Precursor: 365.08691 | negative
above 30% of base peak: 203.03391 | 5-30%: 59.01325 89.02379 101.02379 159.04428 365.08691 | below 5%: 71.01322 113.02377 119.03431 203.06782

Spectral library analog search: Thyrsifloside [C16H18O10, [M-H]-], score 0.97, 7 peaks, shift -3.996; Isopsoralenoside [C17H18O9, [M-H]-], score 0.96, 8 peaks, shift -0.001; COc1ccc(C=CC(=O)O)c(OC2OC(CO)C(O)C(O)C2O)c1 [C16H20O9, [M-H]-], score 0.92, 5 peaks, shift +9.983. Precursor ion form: [M-H]-. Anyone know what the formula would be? C17H18O9. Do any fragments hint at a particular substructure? 113.02377 = hexuronic-acid or hexose ring fragment, 59.01325 = acetate or sugar cross-ring ion. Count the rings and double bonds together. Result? 9. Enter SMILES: O=C(O)C=Cc1cc2ccoc2cc1OC1OC(CO)C(O)C(O)C1O. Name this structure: Psoralenoside. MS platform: Orbitrap ID-X. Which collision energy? NCE 20%.
